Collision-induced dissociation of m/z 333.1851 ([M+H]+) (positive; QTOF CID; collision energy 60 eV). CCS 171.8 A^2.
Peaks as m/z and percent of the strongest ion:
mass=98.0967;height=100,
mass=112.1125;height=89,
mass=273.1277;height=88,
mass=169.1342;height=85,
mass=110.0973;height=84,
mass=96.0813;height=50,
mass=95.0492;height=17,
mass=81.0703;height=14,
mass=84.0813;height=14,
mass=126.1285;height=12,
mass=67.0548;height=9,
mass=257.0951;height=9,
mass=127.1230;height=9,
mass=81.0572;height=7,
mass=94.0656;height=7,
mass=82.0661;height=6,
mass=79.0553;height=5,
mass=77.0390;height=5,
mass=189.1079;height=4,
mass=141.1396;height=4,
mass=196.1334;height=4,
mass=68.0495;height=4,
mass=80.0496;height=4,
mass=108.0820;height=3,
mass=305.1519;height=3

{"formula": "C15H28N2O4S", "smiles": "COC(=O)C1(CS(=O)(=O)N2CCC(CCN(C)C)C2)CCC1"}
